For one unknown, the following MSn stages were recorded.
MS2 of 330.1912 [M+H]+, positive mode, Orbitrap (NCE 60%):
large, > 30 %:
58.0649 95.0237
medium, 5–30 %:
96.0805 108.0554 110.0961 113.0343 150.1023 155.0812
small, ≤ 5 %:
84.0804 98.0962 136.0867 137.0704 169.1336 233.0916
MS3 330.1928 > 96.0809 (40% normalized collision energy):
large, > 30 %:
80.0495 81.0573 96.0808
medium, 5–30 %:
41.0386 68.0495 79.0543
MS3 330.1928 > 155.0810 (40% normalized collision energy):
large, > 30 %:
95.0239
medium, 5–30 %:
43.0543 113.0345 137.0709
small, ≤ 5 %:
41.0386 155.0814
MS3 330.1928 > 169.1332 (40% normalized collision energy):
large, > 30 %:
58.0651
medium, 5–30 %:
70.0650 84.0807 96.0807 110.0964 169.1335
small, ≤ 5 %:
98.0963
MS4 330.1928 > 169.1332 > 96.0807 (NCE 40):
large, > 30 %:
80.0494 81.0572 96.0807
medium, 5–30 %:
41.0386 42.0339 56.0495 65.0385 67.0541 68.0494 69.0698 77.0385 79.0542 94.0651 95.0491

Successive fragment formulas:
C17H24N5O2+ -(C11H14N4O2)-> C6H10N+
C17H24N5O2+ -(C8H7N3O)-> C9H17N2O+ -(C3H7NO)-> C6H10N+
Elemental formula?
C17H23N5O2
What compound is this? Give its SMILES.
CC(=O)NCC1CCCN(Cc2noc(-c3cncc(C)c3)n2)C1
